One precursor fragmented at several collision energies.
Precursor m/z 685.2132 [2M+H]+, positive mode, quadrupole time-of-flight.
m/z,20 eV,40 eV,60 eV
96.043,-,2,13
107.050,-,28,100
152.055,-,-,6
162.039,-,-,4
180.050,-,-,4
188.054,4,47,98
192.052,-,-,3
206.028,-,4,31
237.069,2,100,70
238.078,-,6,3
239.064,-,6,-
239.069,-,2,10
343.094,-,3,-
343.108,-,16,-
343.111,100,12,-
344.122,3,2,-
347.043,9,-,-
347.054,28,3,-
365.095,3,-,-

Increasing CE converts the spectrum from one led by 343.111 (C18H19N2O3S+) to one led by 107.050 (C7H7O+).
MS2 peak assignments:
343.111 C18H19N2O3S+; 237.069 C11H13N2O2S+; 206.028 C10H8NO2S+; 107.050 C7H7O+
Formula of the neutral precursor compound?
C18H18N2O3S
Library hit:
N-[(4-hydroxyphenyl)methyl]-N,2-dimethyl-3-oxo-3,4-dihydro-2H-1,4-benzothiazine-6-carboxamide
Canonical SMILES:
CC1Sc2ccc(C(=O)N(C)Cc3ccc(O)cc3)cc2NC1=O
